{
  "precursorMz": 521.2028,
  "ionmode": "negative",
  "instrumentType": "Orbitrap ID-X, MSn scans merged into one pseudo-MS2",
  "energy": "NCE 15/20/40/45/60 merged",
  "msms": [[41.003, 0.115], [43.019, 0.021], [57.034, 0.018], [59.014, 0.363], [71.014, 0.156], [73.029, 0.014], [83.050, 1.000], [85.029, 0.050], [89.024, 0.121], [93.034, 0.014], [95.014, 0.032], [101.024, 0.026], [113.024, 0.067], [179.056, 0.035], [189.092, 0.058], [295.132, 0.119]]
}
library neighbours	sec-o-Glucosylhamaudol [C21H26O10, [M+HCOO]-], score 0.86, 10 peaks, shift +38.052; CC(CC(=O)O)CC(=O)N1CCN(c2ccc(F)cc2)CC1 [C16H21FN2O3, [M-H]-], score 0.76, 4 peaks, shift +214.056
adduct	[M+HCOO]-
formula	C25H32O9
fragments	295.132 C19H19O3-, 189.092 C12H13O2-, 113.024 C5H5O3-, 89.024 C3H5O3-, 83.050 C5H7O-, 71.014 C3H3O2-, 59.014 C2H3O2-, 41.003 C2HO-
class	Phenylpropanoids and polyketides > Diarylheptanoids > Linear diarylheptanoids
np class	Shikimates and Phenylpropanoids / Diarylheptanoids
name	1,7-bis(4-hydroxyphenyl)-5-[(2R,3R,4S,5S,6R)-3,4,5-trihydroxy-6-(hydroxymethyl)oxan-2-yl]oxyheptan-3-one
smiles	O=C(CCc1ccc(O)cc1)CC(CCc1ccc(O)cc1)OC1OC(CO)C(O)C(O)C1O
main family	Betulaceae
